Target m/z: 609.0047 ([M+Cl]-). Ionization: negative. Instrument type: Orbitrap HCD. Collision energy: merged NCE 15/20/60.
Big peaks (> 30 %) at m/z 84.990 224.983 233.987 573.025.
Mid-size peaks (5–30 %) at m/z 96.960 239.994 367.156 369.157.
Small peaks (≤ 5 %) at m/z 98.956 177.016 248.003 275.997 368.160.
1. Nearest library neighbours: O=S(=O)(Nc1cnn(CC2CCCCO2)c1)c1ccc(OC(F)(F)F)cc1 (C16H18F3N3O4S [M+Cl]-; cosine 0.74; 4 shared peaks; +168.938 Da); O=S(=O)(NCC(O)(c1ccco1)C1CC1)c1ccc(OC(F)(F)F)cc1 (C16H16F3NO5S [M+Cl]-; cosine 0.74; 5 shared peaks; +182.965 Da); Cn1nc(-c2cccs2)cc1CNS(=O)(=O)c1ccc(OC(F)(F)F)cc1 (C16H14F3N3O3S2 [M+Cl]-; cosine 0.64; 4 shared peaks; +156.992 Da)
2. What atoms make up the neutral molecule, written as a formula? C24H19Cl2F3N2O5S
3. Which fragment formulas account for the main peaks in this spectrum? 573.025 C24H18Cl2F3N2O5S-; 96.960 HO4S-; 84.990 CF3O-
4. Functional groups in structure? alcohol, sulfonamide, benzene ring, indole, trifluoromethyl, aryl chloride
5. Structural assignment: O=S(=O)(NC1COCC(n2c3ccc(Cl)cc3c3cc(Cl)ccc32)C1O)c1ccc(OC(F)(F)F)cc1
6. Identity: Anticancer agent 7
